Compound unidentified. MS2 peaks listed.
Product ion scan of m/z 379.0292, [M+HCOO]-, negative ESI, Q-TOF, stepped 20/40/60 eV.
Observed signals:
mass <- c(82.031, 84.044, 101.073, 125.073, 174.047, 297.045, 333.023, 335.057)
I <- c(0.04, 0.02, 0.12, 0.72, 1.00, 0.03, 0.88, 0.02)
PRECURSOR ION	C14H17Cl2N2O4S-
FRAGMENTS	333.023 C13H15Cl2N2O2S-, 174.047 C6H10N2O2S-, 125.073 C6H9N2O-
NEUTRAL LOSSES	CH2O2 (formic acid from the adduct) to 333.023
FORMULA	C13H16Cl2N2O2S
RDBE	6
GROUPS	amide, thioether, benzene ring, aryl chloride
SMILES	NC(=O)CCCNC(=O)CSCc1ccc(Cl)cc1Cl
